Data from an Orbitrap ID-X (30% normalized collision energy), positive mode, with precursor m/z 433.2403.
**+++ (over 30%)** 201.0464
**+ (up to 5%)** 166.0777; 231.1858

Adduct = [M+H]+
Neutral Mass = 432.2332
Formula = C28H33ClN2
Fragments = 201.0464 C13H10Cl+
Smiles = CC(C)(C)c1ccc(CN2CCN(C(c3ccccc3)c3ccc(Cl)cc3)CC2)cc1
Name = Buclizine
